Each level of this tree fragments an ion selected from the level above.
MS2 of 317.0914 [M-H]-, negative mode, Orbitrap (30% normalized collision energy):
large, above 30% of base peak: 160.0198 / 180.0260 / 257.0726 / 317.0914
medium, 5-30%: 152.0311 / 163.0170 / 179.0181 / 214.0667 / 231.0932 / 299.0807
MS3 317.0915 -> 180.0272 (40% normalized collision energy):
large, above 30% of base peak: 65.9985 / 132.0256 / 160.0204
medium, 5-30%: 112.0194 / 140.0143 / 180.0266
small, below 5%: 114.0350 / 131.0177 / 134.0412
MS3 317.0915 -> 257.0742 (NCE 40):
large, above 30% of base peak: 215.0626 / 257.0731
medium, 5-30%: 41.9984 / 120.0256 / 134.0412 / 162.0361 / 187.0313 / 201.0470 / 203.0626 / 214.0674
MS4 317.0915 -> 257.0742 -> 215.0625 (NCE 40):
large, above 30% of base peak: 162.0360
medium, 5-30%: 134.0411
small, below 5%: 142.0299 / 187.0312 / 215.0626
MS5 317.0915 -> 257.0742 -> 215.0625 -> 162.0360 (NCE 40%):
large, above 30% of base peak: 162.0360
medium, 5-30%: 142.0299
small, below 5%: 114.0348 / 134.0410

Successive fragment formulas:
C14H13F4N2O2- -(C5H9F2NO)-> C9H4F2NO-
C14H13F4N2O2- -(F3H3)-> C14H10FN2O2- -(C2H2O)-> C12H8FN2O- -(C3H3N)-> C9H5FNO-
- Elemental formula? C14H14F4N2O2
- Deduced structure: O=C1CCCC(C(=O)NCc2ccc(F)cc2C(F)(F)F)N1
